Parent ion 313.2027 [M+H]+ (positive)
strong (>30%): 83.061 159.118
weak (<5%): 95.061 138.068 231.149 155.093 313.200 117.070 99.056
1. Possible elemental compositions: C18H24N4O (+1.3 ppm), C15H25FN4O2 (-2.3 ppm), C11H21FN10 (+6.3 ppm); 21 CHNOPSFCl formulas within 10 ppm
2. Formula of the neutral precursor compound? C18H24N4O
3. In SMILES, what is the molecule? c1nn(C)cc1CNC(=O)NC(C)c1ccc2c(c1)CCCC2
4. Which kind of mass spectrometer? Bruker timsTOF Pro 2
5. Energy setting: 20 eV
6. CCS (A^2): 179.4
